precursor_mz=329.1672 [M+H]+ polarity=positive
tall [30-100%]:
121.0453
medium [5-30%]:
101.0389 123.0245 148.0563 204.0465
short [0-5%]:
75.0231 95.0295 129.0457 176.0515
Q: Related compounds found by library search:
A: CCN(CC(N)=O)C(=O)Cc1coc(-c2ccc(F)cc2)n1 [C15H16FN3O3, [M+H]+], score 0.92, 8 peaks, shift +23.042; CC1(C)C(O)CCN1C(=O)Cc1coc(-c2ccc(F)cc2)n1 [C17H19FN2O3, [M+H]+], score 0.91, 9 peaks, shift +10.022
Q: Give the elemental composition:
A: C19H21FN2O2
Q: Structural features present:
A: amide; benzene ring; aryl fluoride
Q: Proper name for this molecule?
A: 1-(2-cyclopropyl-3,3-dimethylazetidin-1-yl)-2-[2-(4-fluorophenyl)-1,3-oxazol-4-yl]ethan-1-one
Q: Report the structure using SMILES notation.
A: CC1(C)CN(C(=O)Cc2coc(-c3ccc(F)cc3)n2)C1C1CC1
Q: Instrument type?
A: Bruker timsTOF Pro 2
Q: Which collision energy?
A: 60 eV
